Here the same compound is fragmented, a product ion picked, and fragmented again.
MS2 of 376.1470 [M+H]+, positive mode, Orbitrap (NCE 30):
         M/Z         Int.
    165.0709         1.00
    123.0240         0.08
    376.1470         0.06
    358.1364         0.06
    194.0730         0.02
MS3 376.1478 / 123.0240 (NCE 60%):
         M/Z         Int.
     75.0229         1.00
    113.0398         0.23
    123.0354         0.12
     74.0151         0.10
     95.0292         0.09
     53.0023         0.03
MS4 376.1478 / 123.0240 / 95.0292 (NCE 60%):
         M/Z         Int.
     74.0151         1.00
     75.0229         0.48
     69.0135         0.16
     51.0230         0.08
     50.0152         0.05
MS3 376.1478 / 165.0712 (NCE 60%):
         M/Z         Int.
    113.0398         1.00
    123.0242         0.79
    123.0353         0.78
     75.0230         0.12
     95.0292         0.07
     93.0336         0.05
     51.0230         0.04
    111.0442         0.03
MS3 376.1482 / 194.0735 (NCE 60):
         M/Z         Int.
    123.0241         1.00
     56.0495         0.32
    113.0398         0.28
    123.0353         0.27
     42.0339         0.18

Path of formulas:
C21H24ClFNO2+, minus C14H20ClNO gives C7H4FO+, minus CO gives C6H4F+
C21H24ClFNO2+, minus C11H14ClNO gives C10H10FO+
C21H24ClFNO2+, minus C10H11FO2 gives C11H13ClN+
{"formula": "C21H23ClFNO2", "class": "Carbonyl compounds", "smiles": "O=C(CCCN1CCC(O)(c2ccc(Cl)cc2)CC1)c1ccc(F)cc1", "name": "haloperidol"}
